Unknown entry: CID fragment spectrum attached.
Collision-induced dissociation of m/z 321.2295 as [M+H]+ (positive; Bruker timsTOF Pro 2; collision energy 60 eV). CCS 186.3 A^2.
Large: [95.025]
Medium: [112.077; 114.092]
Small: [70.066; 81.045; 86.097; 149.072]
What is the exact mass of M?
320.2212
Calculated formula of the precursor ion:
C17H29N4O2+
Exercise: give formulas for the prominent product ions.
114.092 C6H12NO+; 112.077 C6H10NO+; 95.025 C4H3N2O+; 70.066 C4H8N+
Which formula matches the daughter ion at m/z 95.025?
C4H3N2O+
Determine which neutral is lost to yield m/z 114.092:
C11H17N3O
Formula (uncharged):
C17H28N4O2
Sum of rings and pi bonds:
6
Functional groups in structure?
amide; tertiary amine; morpholine; pyrazole
What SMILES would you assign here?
CC(C)n1nccc1C(=O)N(CC1CC1)CC1CN(C)CCO1
